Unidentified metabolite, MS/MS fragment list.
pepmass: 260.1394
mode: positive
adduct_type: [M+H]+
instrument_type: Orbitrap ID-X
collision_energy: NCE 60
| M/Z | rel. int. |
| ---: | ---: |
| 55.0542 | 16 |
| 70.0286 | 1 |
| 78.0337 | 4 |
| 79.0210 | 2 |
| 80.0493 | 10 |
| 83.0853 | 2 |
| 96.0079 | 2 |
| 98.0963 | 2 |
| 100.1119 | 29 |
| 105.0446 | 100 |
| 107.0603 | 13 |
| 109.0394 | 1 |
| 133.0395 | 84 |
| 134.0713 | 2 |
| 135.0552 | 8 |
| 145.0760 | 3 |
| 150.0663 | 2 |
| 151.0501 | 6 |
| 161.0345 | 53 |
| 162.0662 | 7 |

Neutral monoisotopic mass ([M+H]+): 260.1394 - 1.0073 = 259.1321 Da
Formula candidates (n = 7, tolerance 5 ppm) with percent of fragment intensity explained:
C14H17N3O2 +0.2 ppm, 99%
C6H19ClFN7O -0.9 ppm, 24%
C7H17N9S -2.5 ppm, 51%
C9H18ClN7 +3.5 ppm, 24%
C11H18FN3O3 -4.2 ppm, 23%
With C14H17N3O2, the peak at m/z 133.0395 becomes C7H5N2O+; with C7H17N9S it stays unassigned.
Chosen: C14H17N3O2. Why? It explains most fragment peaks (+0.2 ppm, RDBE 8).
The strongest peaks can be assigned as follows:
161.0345 C8H5N2O2+, loss of C6H13N
133.0395 C7H5N2O+, loss of C7H13NO
107.0603 C6H7N2+, loss of C8H11NO2
105.0446 C6H5N2+, loss of C8H13NO2
100.1119 C6H14N+, loss of C8H4N2O2
80.0493 C5H6N+, loss of C9H12N2O2
55.0542 C4H7+, loss of C10H11N3O2
Cleavage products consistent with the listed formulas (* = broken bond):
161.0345 *C(=O)c1ccnc2c1CC(=O)N2
133.0395 *c1ccnc2c1CC(=O)N2
100.1119 *N1CCCCCC1
Best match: c1cnc2c(c1C(=O)N1CCCCCC1)CC(=O)N2 [C14H17N3O2]
